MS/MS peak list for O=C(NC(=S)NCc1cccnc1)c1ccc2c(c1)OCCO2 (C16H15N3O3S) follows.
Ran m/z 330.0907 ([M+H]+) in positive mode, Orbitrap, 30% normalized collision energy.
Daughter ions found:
93.057: 6 C6H7N+; 109.076: 8 C6H9N2+; 137.059: 3 C8H9O2+; 151.032: 100 C7H7N2S+; 163.039: 9 C9H7O3+; 180.065: 11 C9H10NO3+; 330.090: 2 C16H16N3O3S+
